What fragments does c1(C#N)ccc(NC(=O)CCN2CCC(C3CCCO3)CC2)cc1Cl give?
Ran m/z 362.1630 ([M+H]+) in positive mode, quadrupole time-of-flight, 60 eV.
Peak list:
# Moderate, 5 to 30%
166.123 108.081 94.066 91.055
# Intense, over 30%
168.139 122.097 109.089 96.081
CCS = 195.2
